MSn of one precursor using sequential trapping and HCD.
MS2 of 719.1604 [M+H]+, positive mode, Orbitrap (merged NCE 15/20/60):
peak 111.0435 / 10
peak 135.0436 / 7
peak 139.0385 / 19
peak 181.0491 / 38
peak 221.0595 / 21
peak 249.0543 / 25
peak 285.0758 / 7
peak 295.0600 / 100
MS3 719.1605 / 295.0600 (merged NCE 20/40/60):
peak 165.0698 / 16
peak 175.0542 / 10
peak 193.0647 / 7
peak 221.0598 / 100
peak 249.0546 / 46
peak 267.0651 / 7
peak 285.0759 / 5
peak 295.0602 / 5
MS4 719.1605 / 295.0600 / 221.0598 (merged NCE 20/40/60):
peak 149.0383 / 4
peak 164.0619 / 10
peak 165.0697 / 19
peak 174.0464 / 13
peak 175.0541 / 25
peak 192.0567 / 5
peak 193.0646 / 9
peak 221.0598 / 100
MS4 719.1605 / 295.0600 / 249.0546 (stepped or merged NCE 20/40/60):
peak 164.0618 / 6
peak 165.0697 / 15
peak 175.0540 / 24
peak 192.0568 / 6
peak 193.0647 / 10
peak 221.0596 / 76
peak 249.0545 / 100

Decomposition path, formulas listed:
C36H31O16+, minus C19H20O11 gives C17H11O5+, minus C2H2O3 gives C15H9O2+
C36H31O16+, minus C19H20O11 gives C17H11O5+, minus CH2O2 gives C16H9O3+
formula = C36H30O16
name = Rabdosiin
smiles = O=C(OC(Cc1ccc(O)c(O)c1)C(=O)O)C1=Cc2cc(O)c(O)cc2C(c2ccc(O)c(O)c2)C1C(=O)OC(Cc1ccc(O)c(O)c1)C(=O)O
